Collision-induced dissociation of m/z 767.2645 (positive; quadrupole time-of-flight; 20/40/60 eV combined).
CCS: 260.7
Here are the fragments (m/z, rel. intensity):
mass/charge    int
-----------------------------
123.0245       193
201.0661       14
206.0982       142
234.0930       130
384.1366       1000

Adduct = [2M+H]+
Formula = C20H18FN3O4
Fragments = 234.0930 C13H13FNO2+, 123.0245 C7H4FO+
Smiles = O=C(Nc1ccc2oc(=O)[nH]c2c1)C1CCN(C(=O)c2ccc(F)cc2)CC1
